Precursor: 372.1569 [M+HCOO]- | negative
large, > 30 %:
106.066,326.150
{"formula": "C18H21N3O3", "smiles": "Cc1cccc(NC(=O)NC2CCN(C(=O)c3ccco3)CC2)c1", "name": "1-[1-(furan-2-carbonyl)piperidin-4-yl]-3-(3-methylphenyl)urea", "instrument": "Bruker timsTOF Pro 2", "collision_energy": "stepped 20/40/60 eV", "ccs": "197.7"}
